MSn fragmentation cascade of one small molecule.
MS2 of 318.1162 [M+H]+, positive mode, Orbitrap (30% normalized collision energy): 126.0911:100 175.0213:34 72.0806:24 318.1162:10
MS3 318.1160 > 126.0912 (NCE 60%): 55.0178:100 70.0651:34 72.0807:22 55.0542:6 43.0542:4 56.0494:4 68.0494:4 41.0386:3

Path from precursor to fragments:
C17H20NO3S+ -(C10H8O2S)-> C7H12NO+
FORMULA: C17H19NO3S
NAME: 2-naphthyl 3-oxo-3-(1-pyrrolidinyl)propyl sulfone
SMILES: O=C(CCS(=O)(=O)c1ccc2ccccc2c1)N1CCCC1
